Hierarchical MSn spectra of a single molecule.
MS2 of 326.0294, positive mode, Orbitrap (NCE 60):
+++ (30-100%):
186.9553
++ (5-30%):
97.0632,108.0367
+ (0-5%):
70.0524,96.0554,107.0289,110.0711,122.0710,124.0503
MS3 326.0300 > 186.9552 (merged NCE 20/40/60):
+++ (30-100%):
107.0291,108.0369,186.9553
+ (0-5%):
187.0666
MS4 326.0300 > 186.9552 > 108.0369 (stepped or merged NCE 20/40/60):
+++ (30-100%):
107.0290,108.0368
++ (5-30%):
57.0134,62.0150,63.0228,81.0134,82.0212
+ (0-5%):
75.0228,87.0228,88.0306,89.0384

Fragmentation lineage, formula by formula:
C13H14BrFN3O+ -(C6H9N3O)-> C7H5BrF+ -(Br)-> C7H5F+
1. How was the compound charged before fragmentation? [M+H]+
2. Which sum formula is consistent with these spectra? C13H13BrFN3O
3. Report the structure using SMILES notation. CC(=O)N(Cc1cc(F)ccc1Br)c1cnn(C)c1
